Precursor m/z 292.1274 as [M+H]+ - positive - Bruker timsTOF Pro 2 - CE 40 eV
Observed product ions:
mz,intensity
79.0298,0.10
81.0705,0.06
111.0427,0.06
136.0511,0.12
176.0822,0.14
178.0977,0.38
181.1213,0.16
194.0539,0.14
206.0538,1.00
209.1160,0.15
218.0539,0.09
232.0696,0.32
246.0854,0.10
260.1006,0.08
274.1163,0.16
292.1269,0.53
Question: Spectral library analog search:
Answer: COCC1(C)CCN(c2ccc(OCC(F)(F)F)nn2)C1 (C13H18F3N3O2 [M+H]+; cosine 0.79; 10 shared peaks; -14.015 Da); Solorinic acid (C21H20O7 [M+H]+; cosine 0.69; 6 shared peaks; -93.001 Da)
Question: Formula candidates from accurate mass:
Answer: C13H20F2NO2P (+0.5 ppm), C12H16F3N3O2 (+2.3 ppm), C10H21F3NO3P (-3.4 ppm), C7H17ClF3N7 (+5.2 ppm), C14H17N3O4 (-6.1 ppm); 20 CHNOPSFCl formulas within 10 ppm
Question: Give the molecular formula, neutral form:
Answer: C12H16F3N3O2
Question: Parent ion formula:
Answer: C12H17F3N3O2+
Question: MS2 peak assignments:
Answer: 274.1163 C12H15F3N3O+; 246.0854 C10H11F3N3O+; 232.0696 C9H9F3N3O+; 218.0539 C8H7F3N3O+; 206.0538 C7H7F3N3O+; 194.0539 C6H7F3N3O+; 178.0977 C9H12N3O+; 176.0822 C9H10N3O+
Question: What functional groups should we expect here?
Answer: alcohol; pyrrolidine; trifluoromethyl
Question: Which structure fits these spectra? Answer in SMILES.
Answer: CC1CN(c2ccc(OCC(F)(F)F)nn2)CC1CO
